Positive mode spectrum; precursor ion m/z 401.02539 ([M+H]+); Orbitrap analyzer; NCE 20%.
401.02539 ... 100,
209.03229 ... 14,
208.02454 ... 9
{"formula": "C16H14F2N2O2S3", "fragments": "209.03229 C10H11NS2+, 208.02454 C10H10NS2+", "groups": "aniline nitrogen; sulfonamide; benzene ring; thiophene; thiazole; aryl fluoride", "smiles": "CCc1nc(-c2cc(S(=O)(=O)Nc3ccc(F)cc3F)c(C)s2)cs1"}
